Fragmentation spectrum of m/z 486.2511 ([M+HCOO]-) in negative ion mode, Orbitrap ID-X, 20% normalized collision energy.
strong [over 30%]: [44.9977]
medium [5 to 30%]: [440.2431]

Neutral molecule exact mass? 441.2529
Candidate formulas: C27H31N5O (+0.1 ppm), C19H33ClFN9 (-0.6 ppm), C18H40ClN5O3S (-2.6 ppm); 34 CHNOPSFCl formulas within 5 ppm
Composition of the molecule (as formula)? C27H31N5O
SMILES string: N1(c2cc(C(=O)NCCN3CCc4ccccc4C3)ccn2)CCNC(c2ccccc2)C1
State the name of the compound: 2-(3-PHENYLPIPERAZIN-1-YL)-N-[2-(1,2,3,4-TETRAHYDROISOQUINOLIN-2-YL)ETHYL]PYRIDINE-4-CARBOXAMIDE
